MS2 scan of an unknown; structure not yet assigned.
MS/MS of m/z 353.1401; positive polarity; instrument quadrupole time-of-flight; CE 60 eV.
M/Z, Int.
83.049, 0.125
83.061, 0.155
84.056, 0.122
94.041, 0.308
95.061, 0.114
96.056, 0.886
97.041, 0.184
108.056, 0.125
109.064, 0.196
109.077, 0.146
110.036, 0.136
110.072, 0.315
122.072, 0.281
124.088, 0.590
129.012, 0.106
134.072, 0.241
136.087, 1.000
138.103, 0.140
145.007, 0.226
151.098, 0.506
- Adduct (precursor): [M+H]+
- Give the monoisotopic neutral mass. 352.1318
- Label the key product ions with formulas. 136.087 C7H10N3+, 124.088 C6H10N3+, 96.056 C4H6N3+
- Fragment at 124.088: C6H10N3+
- Loss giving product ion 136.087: C7H11N3O3S
- Which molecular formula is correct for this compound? C14H20N6O3S
- Total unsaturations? 8
- Does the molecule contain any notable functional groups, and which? lactam; sulfonamide; pyrazole
- Which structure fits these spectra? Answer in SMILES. CCn1nccc1N1CCCC(NS(=O)(=O)c2ccnn2C)C1=O
